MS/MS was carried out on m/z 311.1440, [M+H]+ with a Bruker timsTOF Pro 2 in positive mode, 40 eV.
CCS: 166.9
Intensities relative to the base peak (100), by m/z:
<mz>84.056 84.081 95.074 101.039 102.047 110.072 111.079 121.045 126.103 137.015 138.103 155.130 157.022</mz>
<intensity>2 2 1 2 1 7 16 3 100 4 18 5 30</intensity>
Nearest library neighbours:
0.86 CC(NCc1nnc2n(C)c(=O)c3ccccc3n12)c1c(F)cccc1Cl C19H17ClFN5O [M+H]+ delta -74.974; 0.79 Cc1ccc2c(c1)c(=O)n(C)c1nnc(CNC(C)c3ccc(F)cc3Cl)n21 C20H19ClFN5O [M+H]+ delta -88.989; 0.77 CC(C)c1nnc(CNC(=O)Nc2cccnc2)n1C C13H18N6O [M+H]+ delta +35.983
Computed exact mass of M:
310.1361
Formula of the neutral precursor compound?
C15H20ClFN4
Can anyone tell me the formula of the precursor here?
C15H21ClFN4+
Major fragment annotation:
157.022 C8H7ClF+, 138.103 C7H12N3+, 126.103 C6H12N3+, 111.079 C5H9N3+, 110.072 C5H8N3+
Does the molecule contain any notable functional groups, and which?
secondary amine, benzene ring, aryl fluoride, aryl chloride
Write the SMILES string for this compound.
CC(C)c1nnc(CNC(C)c2ccc(F)cc2Cl)n1C
Which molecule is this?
[(1S)-1-(2-chloro-4-fluorophenyl)ethyl]({[4-methyl-5-(propan-2-yl)-4H-1,2,4-triazol-3-yl]methyl})amine
